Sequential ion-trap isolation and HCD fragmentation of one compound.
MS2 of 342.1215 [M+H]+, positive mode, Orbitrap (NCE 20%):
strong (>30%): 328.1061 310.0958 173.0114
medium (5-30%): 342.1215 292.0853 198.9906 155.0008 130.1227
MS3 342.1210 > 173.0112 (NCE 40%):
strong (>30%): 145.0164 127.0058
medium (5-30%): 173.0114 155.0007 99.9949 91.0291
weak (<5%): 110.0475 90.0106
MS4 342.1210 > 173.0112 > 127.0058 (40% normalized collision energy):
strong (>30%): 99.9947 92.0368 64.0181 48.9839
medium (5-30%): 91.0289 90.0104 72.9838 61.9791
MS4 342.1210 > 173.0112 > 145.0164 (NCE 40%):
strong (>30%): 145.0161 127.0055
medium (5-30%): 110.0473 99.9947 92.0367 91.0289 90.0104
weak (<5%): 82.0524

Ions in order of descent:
C15H21ClN3O4+ -(C9H15NO2)-> C6H6ClN2O2+ -(CH2O2)-> C5H4ClN2+
C15H21ClN3O4+ -(C9H15NO2)-> C6H6ClN2O2+ -(CO)-> C5H6ClN2O+
1. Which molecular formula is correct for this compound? C15H20ClN3O4
2. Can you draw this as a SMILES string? COC(=O)c1ncc(NC(=O)NCC2CCCC(C)O2)cc1Cl
